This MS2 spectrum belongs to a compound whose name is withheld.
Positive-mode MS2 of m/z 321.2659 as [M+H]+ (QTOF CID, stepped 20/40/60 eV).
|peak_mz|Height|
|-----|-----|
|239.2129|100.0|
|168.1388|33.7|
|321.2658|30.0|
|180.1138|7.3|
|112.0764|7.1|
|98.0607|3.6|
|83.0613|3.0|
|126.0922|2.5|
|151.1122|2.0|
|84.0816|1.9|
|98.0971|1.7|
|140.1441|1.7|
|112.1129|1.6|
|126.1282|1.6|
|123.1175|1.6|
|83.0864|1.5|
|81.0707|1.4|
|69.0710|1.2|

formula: C18H32N4O
rdbe: 5
groups: urea, piperidine, imidazole
smiles: C(C(C)CNC(=O)N1CCCCC1CC(C)C)n1ccnc1C
name: N-[2-methyl-3-(2-methyl-1H-imidazol-1-yl)propyl]-2-(2-methylpropyl)piperidine-1-carboxamide
